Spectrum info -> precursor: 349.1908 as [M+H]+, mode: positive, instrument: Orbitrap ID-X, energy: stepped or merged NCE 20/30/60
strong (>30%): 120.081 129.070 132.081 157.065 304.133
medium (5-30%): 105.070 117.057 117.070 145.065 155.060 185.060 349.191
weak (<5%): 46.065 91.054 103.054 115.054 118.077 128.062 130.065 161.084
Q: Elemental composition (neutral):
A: C22H24N2O2
Q: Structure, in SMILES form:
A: CN(C)C(CNC(=O)COc1ccc2ccccc2c1)c1ccccc1
